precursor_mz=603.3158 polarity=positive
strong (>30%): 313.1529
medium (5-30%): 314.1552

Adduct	[2M+Na]+
Formula	C16H22N2O3
Precursor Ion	C32H44N4NaO6+
Fragments	313.1529 C16H22N2NaO3+
Instrument	Bruker timsTOF Pro 2
Collision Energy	20 eV
Ccs	248.9
